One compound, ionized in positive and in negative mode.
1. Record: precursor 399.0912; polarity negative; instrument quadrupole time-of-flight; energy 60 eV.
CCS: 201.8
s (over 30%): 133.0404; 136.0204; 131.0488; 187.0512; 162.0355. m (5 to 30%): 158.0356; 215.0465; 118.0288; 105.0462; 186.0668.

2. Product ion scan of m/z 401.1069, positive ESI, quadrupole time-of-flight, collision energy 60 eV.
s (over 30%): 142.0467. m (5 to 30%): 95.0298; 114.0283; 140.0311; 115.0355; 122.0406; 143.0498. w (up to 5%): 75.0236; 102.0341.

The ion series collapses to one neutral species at 400.0985 from 399.0912 as [M-H]-; 400.0996 from 401.1069 as [M+H]+.
1. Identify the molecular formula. C19H14F2N4O4
2. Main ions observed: from the [M-H]- precursor, 162.0355 C9H5FNO-; 158.0356 C8H4N3O-; 136.0204 C7H3FNO-; 133.0404 C7H5N2O-; 131.0488 C9H7O-
3. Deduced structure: O=C(Nc1ccc(-c2noc(=O)[nH]2)cc1)C1CC(=O)N(c2ccc(F)cc2F)C1
4. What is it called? 1-(2,4-difluorophenyl)-5-oxo-N-[4-(5-oxo-4,5-dihydro-1,2,4-oxadiazol-3-yl)phenyl]pyrrolidine-3-carboxamide
